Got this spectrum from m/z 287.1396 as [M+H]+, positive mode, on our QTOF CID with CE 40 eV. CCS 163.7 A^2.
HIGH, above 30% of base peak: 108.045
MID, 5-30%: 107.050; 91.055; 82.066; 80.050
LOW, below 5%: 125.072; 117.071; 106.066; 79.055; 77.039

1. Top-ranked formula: C16H18N2O3
2. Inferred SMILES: CC(C(=O)O)C(NC(=O)c1cccn1C)c1ccccc1
